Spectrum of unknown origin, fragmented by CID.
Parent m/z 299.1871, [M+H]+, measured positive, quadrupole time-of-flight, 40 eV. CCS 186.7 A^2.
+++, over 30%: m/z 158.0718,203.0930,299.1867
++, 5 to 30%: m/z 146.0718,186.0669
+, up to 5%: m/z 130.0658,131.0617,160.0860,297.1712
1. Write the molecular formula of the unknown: C17H22N4O
2. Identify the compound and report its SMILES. CC1CCC(NC(=O)Cn2nccc2-c2cccnc2)CC1
